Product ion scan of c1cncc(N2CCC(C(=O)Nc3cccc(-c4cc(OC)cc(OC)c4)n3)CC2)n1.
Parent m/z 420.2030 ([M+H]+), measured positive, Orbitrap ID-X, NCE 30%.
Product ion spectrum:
m/z	190.0974	162.1025	108.0555	231.1128	420.2025
Relative intensity	100	32	17	13	5
